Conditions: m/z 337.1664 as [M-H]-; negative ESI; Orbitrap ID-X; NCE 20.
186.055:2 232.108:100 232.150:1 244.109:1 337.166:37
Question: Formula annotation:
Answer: C19H22N4O2
Question: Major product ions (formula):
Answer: 232.108 C12H14N3O2-
Question: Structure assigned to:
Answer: N-(5-cyclopentyl-1H-pyrazol-3-yl)-5-oxo-1-phenylpyrrolidine-3-carboxamide
Question: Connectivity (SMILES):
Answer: N1(c2ccccc2)CC(C(=O)Nc2cc(C3CCCC3)[nH]n2)CC1=O
